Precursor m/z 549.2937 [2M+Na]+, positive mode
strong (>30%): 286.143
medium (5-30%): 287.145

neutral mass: 263.1521
formula: C15H21NO3
precursor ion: C30H42N2NaO6+
instrument: Bruker timsTOF Pro 2
collision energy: 40 eV
ccs: 227.0
